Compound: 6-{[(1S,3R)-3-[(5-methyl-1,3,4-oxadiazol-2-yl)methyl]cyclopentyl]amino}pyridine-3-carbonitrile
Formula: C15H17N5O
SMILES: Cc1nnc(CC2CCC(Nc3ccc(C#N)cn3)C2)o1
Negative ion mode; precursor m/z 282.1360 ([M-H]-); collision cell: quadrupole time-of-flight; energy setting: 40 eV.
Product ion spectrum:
**MAJOR (> 30 %)** 118.042 [C6H4N3-]; 116.026 [C6H2N3-]; 225.114 [C13H13N4-]
**MODERATE (5–30 %)** 240.127 [C13H14N5-]; 91.030 [C5H3N2-]; 195.067
**MINOR (≤ 5 %)** 133.052
CCS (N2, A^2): 171.0
